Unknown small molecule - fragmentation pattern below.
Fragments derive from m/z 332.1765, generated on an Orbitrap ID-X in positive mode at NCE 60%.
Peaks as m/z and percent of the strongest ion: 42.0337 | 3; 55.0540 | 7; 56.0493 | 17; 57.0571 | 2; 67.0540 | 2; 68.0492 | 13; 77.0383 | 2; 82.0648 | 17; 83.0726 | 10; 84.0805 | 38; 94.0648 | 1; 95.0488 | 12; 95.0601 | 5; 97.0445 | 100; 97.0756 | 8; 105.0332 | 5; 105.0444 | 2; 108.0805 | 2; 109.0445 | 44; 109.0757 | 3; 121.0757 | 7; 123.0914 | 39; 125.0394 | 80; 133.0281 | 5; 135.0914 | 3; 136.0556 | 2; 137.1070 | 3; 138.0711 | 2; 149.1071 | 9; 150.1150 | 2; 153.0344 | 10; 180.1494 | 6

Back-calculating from [M+H]+, 332.1765 - 1.0073 yields a neutral mass of 331.1692 Da.
Formula: C18H22FN3O2, -1.2 ppm, RDBE 9 (one of 18 candidates at 5 ppm).
Major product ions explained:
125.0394 C7H6FO+, loss of C11H17N3O
123.0914 C7H11N2+, loss of C11H12FNO2
109.0445 C7H6F+, loss of C11H17N3O2; fluorobenzyl
97.0445 C6H6F+, loss of C12H17N3O2
84.0805 C5H10N+, loss of C13H13FN2O2; tetrahydropyridinium (piperidine type)
82.0648 C5H8N+, loss of C13H15FN2O2
56.0493 C3H6N+, loss of C15H17FN2O2
Output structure CCn1cc(C2CCN(C(C(=O)O)c3ccccc3F)CC2)cn1, formula C18H22FN3O2.
